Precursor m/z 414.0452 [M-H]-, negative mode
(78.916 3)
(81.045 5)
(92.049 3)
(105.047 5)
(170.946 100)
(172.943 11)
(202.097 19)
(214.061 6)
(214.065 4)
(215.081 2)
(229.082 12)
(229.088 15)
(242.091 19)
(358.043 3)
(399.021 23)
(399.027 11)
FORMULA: C19H18BrN3O3
FRAGMENTS: 399.021 C18H14BrN3O3-; 242.091 C13H12N3O2-; 214.061 C11H8N3O2-; 202.097 C11H12N3O-; 170.946 C6H4BrO-; 81.045 C4H5N2-
SMILES: c1cc(Br)ccc1OCC(=O)Nc1c(C)n(C)n(-c2ccccc2)c1=O
NAME: 2-(4-bromophenoxy)-N-(1,5-dimethyl-3-oxo-2-phenyl-2,3-dihydro-1H-pyrazol-4-yl)acetamide
INSTRUMENT: Bruker timsTOF Pro 2
COLLISION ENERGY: 20 eV
CCS: 197.6
